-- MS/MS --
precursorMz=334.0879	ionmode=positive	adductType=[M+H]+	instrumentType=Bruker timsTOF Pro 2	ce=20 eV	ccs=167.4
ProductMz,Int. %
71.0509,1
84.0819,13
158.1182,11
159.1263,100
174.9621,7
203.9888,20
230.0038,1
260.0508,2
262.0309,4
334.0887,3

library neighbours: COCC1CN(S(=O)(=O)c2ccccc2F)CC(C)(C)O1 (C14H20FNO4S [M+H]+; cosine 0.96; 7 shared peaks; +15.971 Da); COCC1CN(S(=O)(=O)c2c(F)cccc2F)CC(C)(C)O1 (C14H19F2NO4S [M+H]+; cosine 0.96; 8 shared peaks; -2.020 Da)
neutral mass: 333.0802
formula: C14H20ClNO4S
fragments: 203.9888 C7H7ClNO2S+; 174.9621 C6H4ClO2S+; 159.1263 C8H17NO2+; 158.1182 C8H16NO2+; 84.0819 C5H10N+
smiles: COCC1CN(S(=O)(=O)c2ccccc2Cl)CC(C)(C)O1
